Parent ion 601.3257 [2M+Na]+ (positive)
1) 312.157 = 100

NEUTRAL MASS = 289.1678
FORMULA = C17H23NO3
FRAGMENTS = 312.157 C17H23NNaO3+
INSTRUMENT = Bruker timsTOF Pro 2
COLLISION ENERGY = 40 eV
CCS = 247.0
